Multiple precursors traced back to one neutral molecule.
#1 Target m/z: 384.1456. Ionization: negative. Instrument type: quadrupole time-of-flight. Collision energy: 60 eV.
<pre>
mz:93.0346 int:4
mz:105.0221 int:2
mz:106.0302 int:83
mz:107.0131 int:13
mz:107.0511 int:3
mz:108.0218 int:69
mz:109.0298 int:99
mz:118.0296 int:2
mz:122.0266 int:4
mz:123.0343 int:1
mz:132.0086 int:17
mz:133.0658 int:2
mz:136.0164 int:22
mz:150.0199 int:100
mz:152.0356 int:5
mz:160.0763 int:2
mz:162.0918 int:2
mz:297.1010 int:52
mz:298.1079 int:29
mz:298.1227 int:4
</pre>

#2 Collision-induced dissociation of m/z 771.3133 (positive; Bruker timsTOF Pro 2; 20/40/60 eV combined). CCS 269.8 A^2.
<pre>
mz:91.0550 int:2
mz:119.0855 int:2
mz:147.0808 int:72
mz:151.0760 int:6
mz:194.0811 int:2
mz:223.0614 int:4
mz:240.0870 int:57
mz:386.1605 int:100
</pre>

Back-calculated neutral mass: 385.1529 from 384.1456 as [M-H]-, 385.1530 from 771.3133 as [2M+H]+.
1. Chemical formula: C21H23NO6
2. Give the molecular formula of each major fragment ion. from the [2M+H]+ precursor, 386.1605 C21H24NO6+; 240.0870 C11H14NO5+; 223.0614 C11H11O5+; 151.0760 C9H11O2+; 147.0808 C10H11O+
3. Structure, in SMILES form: CCOc1cc(C(=O)NC2CCCOc3ccccc32)ccc1OCC(=O)O
